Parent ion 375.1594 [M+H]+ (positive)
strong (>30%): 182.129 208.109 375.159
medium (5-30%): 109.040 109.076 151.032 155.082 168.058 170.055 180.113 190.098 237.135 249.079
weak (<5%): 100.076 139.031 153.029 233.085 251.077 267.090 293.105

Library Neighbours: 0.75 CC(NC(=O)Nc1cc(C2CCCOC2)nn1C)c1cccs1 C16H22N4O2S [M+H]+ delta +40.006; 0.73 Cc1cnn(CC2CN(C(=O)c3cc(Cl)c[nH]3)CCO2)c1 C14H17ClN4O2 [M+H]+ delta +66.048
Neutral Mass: 374.1510
Candidate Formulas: C14H26ClF3N4S (+0.7 ppm), C19H23ClN4O2 (+3.1 ppm), C14H23FN6O3S (-4.0 ppm), C18H24F2O6 (-5.3 ppm); 99 CHNOPSFCl formulas within 10 ppm
Formula: C19H23ClN4O2
Fragments: 249.079 C13H14ClN2O+, 208.109 C10H14N3O2+, 182.129 C9H16N3O+, 168.058 C9H11ClN+, 109.076 C6H9N2+
Rdbe: 10
Smiles: C1N(C(=O)NC2CC2c2ccc(Cl)cc2)CCOC1(C)c1cnn(C)c1
Instrument: Bruker timsTOF Pro 2
Collision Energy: 20 eV
Ccs: 193.3
